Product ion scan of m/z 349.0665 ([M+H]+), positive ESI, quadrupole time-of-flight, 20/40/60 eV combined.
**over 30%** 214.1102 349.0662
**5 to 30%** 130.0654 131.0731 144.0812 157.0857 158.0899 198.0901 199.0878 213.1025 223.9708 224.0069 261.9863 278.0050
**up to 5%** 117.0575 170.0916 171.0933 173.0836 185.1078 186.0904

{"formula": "C15H17BrN4O", "smiles": "c1cc(Br)c(C)c2c1CCCN2C(=O)c1cnnn1CC", "name": "7-bromo-1-(1-ethyl-1H-1,2,3-triazole-5-carbonyl)-8-methyl-1,2,3,4-tetrahydroquinoline"}
